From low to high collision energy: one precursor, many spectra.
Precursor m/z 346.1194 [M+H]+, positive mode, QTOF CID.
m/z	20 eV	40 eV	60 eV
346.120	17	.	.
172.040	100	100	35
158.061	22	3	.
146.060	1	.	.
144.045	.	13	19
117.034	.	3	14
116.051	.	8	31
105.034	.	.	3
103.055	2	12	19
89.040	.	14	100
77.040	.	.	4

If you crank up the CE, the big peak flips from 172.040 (C10H6NO2+) to 89.040 (C7H5+).
FRAGMENTS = 172.040 C10H6NO2+; 158.061 C10H8NO+; 144.045 C9H6NO+; 117.034 C8H5O+; 116.051 C8H6N+; 89.040 C7H5+
FORMULA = C20H15N3O3
SMILES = O=C(NCc1ncc(-c2ccccc2)o1)c1ccc(-c2cnco2)cc1
